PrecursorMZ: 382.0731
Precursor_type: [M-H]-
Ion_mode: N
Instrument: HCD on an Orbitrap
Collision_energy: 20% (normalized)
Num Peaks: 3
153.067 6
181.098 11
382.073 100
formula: C17H19Cl2N3O3
groups: amide, imide, urea, benzene ring, aryl chloride
smiles: CC(C(=O)NCc1ccc(Cl)cc1Cl)N1C(=O)NC2(CCCC2)C1=O
name: N-[(2,4-dichlorophenyl)methyl]-2-{2,4-dioxo-1,3-diazaspiro[4.4]nonan-3-yl}propanamide
